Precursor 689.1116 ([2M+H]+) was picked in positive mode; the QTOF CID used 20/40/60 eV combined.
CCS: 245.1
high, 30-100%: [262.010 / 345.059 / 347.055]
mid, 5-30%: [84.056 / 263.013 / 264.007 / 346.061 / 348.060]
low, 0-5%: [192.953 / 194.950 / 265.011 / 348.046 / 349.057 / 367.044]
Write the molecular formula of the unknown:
C13H14ClFN4O2S
Which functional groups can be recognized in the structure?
sulfonamide, benzene ring, pyrrolidine, aryl fluoride, aryl chloride
Tentative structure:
Cn1cnnc1C1CCCN1S(=O)(=O)c1ccc(Cl)cc1F
